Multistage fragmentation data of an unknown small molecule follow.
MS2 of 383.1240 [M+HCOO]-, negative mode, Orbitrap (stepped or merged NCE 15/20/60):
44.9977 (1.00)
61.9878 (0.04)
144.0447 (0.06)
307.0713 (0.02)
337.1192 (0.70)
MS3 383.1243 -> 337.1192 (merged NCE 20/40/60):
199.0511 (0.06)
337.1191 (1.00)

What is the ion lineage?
C20H19N2O6- -(CH2O2)-> C19H17N2O4-
1. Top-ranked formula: C19H18N2O4
2. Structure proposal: COc1cc(OC)cc(C(=O)NCc2cncc(-c3ccco3)c2)c1
